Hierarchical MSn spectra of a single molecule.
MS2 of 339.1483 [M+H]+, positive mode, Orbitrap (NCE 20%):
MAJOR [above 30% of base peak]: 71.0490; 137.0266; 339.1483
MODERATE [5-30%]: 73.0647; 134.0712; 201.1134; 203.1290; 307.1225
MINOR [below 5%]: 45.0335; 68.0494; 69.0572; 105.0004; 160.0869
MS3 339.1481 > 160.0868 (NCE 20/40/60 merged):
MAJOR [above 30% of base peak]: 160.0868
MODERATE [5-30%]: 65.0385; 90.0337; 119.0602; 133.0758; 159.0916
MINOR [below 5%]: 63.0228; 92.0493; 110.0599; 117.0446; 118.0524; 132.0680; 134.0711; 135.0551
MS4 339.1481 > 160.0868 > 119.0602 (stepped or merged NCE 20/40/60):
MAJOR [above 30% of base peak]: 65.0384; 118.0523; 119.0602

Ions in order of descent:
C15H23N4O3S+ -(C6H13NO3S)-> C9H10N3+ -(C2H3N)-> C7H7N2+
Neutral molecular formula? C15H22N4O3S
Resolved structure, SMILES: COCCCS(=O)(=O)N1CCN(c2nccc(C)c2C#N)CC1
